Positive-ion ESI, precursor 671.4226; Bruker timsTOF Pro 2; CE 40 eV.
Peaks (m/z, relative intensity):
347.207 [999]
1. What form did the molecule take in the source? [2M+Na]+
2. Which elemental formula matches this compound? C16H28N4O3
